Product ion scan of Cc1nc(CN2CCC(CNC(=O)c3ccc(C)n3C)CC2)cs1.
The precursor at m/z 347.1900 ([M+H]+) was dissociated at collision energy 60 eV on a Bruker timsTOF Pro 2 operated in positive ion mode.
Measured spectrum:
164.0538	2	C9H10NS+
122.0609	100	C7H8NO+
112.0224	19	C5H6NS+
94.0659	13	C6H8N+
77.0393	3	C6H5+
70.9964	9
